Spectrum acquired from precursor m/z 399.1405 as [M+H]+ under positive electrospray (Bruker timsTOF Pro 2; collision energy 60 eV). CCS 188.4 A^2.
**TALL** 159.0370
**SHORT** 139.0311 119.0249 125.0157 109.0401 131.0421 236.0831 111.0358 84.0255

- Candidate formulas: C17H28ClFO5S (+0.6 ppm), C18H21ClF2N4O2 (+2.8 ppm), C13H26F3O8P (+3.7 ppm), C11H15F5N10O (-4.6 ppm); 158 CHNOPSFCl formulas within 10 ppm
- So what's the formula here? C18H21ClF2N4O2
- Fragment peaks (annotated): 139.0311 C8H8Cl+
- How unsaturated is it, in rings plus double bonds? 9
- Record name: N-[2-(2-chlorophenyl)-2-(morpholin-4-yl)ethyl]-5-(difluoromethyl)-1-methyl-1H-pyrazole-4-carboxamide
- Top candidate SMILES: Cn1ncc(C(=O)NCC(c2ccccc2Cl)N2CCOCC2)c1C(F)F
